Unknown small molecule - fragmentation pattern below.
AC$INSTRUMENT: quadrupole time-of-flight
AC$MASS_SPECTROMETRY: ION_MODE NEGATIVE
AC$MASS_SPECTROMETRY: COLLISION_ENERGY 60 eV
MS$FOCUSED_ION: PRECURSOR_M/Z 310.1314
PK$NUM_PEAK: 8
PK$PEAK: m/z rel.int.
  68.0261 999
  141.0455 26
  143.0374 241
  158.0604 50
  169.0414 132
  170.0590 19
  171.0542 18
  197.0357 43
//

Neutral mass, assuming [M-H]-: 310.1314 + 1.0073 = 311.1387 Da.
Accurate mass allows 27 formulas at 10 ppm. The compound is C16H17N5O2 (+1.5 ppm, 11 rings plus double bonds).
Fragment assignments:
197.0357 C11H5N2O2-, loss of C5H11N3
169.0414 C10H5N2O-, loss of C6H11N3O
158.0604 C10H8NO-, loss of C6H8N4O
68.0261 C2H2N3-, loss of C14H14N2O2
Candidate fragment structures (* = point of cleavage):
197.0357 *Oc1cc(CNC(*)=O)c2ccccc2n1
169.0414 *NCc1cc(O*)nc2ccccc12
158.0604 *c1cc(OC)nc2ccccc12
68.0261 *n1cncn1
Taken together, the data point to N-[(2-methoxyquinolin-4-yl)methyl]-2-(1H-1,2,4-triazol-1-yl)propanamide (C16H17N5O2; COc1cc(CNC(=O)C(C)n2cncn2)c2ccccc2n1).
